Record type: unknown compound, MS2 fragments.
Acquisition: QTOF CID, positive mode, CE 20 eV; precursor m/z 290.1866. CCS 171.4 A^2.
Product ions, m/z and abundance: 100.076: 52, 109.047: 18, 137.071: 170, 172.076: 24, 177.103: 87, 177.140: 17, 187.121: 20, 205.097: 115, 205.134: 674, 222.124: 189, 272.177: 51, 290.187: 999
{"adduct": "[M+H-H2O]+", "precursor_ion": "C16H24N3O2+", "diagnostic_ions": "100.076 = methylene-morpholinium", "formula": "C16H25N3O3", "rdbe": "6", "groups": "amide, alcohol, tertiary amine, pyridine, morpholine", "smiles": "CC(NC(=O)c1ccc(CN2CCOCC2)cn1)C(C)(C)O"}
